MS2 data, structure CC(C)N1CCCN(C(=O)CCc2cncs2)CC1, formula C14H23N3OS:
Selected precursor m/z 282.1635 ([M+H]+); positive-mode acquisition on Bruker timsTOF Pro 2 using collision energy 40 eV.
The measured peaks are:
m=86.0963 h=0.150 <C5H12N+>, m=98.0061 h=0.594 <C4H4NS+>, m=98.0970 h=0.141 <C6H12N+>, m=101.1075 h=0.389 <C5H13N2+>, m=112.0216 h=0.292 <C5H6NS+>, m=140.0166 h=1.000 <C6H6NOS+>, m=143.1553 h=0.146 <C8H19N2+>, m=197.0747 h=0.363 <C9H13N2OS+>
